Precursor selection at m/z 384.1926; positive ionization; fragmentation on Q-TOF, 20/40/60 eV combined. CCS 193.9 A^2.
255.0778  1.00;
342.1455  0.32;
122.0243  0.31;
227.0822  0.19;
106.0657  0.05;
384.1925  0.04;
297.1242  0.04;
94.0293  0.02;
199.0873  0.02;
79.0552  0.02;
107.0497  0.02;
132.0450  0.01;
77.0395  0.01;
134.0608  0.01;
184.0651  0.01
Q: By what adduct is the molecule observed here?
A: [M+H]+
Q: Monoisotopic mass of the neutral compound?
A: 383.1845
Q: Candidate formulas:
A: C21H25N3O4 (+2.1 ppm), C16H34ClN3OS2 (+5.6 ppm), C13H27ClF5N5 (-5.7 ppm), C18H35Cl2NOS (+9.6 ppm); 68 CHNOPSFCl formulas within 10 ppm
Q: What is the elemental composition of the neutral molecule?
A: C21H25N3O4
Q: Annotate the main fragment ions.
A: 342.1455 C18H20N3O4+; 297.1242 C17H17N2O3+; 255.0778 C14H11N2O3+; 227.0822 C13H11N2O2+; 122.0243 C6H4NO2+; 106.0657 C7H8N+
Q: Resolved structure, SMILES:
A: Cc1ccc(NC(=O)c2ccc(OC(C)C)nc2)cc1C(=O)N1CCOCC1
Q: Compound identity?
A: N-[4-methyl-3-(morpholine-4-carbonyl)phenyl]-6-(propan-2-yloxy)pyridine-3-carboxamide
